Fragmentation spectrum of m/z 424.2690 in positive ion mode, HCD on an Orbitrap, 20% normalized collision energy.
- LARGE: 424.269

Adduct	[M+H]+
Formula	C23H37NO6
